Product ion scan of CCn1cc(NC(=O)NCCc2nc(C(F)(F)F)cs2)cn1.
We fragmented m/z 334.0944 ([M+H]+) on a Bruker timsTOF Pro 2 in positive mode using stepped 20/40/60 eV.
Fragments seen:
106.977 / 21
110.036 / 32
112.088 / 99
138.067 / 62
148.003 / 55
160.004 / 80
168.010 / 86
180.010 / 65
197.036 / 100
203.009 / 9
223.016 / 93
334.096 / 28
